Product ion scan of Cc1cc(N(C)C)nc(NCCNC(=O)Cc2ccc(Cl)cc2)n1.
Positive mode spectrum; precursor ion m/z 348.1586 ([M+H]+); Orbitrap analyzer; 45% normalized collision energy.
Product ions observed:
[44.049,0.08] = C2H6N+
[125.015,0.15] = C7H6Cl+
[153.113,1.00] = C7H13N4+
[179.129,0.83] = C9H15N4+
[196.052,0.59] = C10H11ClNO+
[196.156,0.08] = C9H18N5+
[330.148,0.65] = C17H21ClN5+
[348.158,0.11] = C17H23ClN5O+
